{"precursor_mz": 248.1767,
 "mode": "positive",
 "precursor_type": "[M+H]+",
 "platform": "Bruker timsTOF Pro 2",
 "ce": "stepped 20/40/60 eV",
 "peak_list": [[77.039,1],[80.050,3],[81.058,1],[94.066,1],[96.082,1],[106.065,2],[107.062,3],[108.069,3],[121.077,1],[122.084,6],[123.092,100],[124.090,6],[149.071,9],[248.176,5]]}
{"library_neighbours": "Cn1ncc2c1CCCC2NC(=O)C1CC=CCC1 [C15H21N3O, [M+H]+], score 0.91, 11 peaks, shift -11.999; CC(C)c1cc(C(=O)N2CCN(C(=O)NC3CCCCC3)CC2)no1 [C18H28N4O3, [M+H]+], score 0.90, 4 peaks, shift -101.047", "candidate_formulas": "C11H22FN3O2 (-0.7 ppm), C13H26ClNO (-3.5 ppm), C14H21N3O (+3.9 ppm); 5 CHNOPSFCl formulas within 10 ppm", "formula": "C14H21N3O", "fragments": "149.071 C8H9N2O+; 123.092 C7H11N2+; 122.084 C7H10N2+", "smiles": "CCC1(CNC(=O)Nc2c(C)cncc2C)CC1", "name": "1-(3,5-dimethylpyridin-4-yl)-3-[(1-ethylcyclopropyl)methyl]urea"}
